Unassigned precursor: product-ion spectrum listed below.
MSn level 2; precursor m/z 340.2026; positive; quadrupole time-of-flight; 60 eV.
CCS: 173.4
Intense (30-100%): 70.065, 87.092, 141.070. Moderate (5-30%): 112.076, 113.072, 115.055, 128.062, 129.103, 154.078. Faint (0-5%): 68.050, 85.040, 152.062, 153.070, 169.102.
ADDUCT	[M+H]+
FORMULA	C20H25N3O2
SMILES	CC(=O)N1CCC(NC(=O)NC(C)Cc2ccc3ccccc3c2)C1
NAME	3-(1-acetylpyrrolidin-3-yl)-1-[1-(naphthalen-2-yl)propan-2-yl]urea
